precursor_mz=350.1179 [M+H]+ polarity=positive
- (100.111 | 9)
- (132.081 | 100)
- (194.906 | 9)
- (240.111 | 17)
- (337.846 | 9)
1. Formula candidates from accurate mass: C11H22F3N3O2S2 (+0.2 ppm), C16H19N3O4S (+2.9 ppm), C12H23F3NO3PS (+5.1 ppm), C18H17F2NO4 (-5.6 ppm); 88 CHNOPSFCl formulas within 10 ppm
2. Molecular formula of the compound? C16H19N3O4S
3. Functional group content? amide, secondary amine, sulfonamide, benzene ring, furan
4. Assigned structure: CS(=O)(=O)NCc1ccc(C(=O)NCc2ccc3c(c2)CNC3)o1
5. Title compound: N-[(2,3-dihydro-1H-isoindol-5-yl)methyl]-5-(methanesulfonamidomethyl)furan-2-carboxamide
6. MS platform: Bruker timsTOF Pro 2
7. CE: 60 eV
8. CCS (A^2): 197.2
